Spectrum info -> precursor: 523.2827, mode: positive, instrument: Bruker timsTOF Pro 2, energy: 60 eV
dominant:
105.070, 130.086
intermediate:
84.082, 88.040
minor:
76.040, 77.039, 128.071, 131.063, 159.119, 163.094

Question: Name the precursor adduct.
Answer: [2M+H]+
Question: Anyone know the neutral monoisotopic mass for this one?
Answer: 261.1365
Question: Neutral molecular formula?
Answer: C15H19NO3
Question: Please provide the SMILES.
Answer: Cc1ccc(CC(=O)N(CC(=O)O)C2CCC2)cc1
